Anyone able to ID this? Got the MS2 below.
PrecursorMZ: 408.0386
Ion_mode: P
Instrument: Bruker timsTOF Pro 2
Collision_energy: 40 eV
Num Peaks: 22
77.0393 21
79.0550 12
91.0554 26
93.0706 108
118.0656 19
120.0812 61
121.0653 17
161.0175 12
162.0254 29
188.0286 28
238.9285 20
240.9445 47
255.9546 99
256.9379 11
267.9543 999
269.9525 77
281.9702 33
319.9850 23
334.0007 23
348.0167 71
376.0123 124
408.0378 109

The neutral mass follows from [M+H]+ as 408.0386 - 1.0073 = 407.0313 Da.
Elemental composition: C17H18BrN3O2S, +2.5 ppm, RDBE 10.
Reading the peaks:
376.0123 C16H15BrN3OS+, loss of methanol (CH4O)
348.0167 C15H15BrN3S+, loss of C2H4O2
281.9702 C10H9BrN3S+, loss of C7H10O2
267.9543 C9H7BrN3S+, loss of C8H12O2
255.9546 C8H7BrN3S+, loss of C9H12O2
240.9445 C8H6BrN2S+, loss of C9H13NO2
120.0812 C8H10N+, loss of C9H9BrN2O2S
93.0706 C7H9+, loss of C10H10BrN3O2S
Cleaved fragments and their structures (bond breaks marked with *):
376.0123 *C(=O)C1CC12CCN(c1ccc(-c3ccc(Br)s3)nn1)CC2
348.0167 *C1CC12CCN(c1ccc(-c3ccc(Br)s3)nn1)CC2
255.9546 *N(*)c1ccc(-c2ccc(Br)s2)nn1
240.9445 *c1ccc(-c2ccc(Br)s2)nn1
Best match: COC(=O)C1CC12CCN(c1ccc(-c3ccc(Br)s3)nn1)CC2 [C17H18BrN3O2S]
